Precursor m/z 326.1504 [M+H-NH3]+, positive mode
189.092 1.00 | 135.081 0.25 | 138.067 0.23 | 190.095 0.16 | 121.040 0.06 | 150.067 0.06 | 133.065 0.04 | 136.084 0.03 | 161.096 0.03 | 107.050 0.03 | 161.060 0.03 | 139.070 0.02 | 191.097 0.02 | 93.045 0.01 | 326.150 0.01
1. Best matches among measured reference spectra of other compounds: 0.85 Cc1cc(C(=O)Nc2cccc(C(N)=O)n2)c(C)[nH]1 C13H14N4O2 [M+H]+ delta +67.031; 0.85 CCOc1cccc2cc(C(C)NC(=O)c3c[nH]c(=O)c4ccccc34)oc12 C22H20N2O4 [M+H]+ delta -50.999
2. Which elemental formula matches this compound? C18H22N4O3
3. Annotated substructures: amide; benzene ring
4. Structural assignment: CCOc1ccc(CC(CNC(=O)c2cnc(C)cn2)C(N)=O)cc1
5. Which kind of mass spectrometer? Bruker timsTOF Pro 2
6. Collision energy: 20 eV
7. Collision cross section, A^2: 187.0
